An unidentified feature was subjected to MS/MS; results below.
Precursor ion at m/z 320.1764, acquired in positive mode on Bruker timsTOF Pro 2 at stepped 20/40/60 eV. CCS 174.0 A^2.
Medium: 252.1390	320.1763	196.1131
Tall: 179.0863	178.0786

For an [M+H]+ ion, the uncharged species has mass 320.1764 - 1.0073 = 319.1691 Da.
A 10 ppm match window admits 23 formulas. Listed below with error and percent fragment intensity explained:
C8H24F2N7O2P -1.9 ppm, 85%
C20H21N3O +2.1 ppm, 100%
C10H19F2N9O +3.3 ppm, 76%
C12H25N5O3S +4.1 ppm, 100%
C13H18FN9 +6.9 ppm, 85%
Tie-break: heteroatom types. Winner C20H21N3O (+2.1 ppm, RDBE 12); runner-up C12H25N5O3S needs more element kinds.
Here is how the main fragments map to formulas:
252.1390 C17H18NO+, loss of C3H4N2
196.1131 C14H14N+, loss of C6H8N2O
179.0863 C14H11+, loss of C6H11N3O
178.0786 C14H10+, loss of C6H12N3O
Identified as CCC(=O)NCc1ccccc1-c1ccc(Cn2ccnc2)cc1 (molecular formula C20H21N3O).
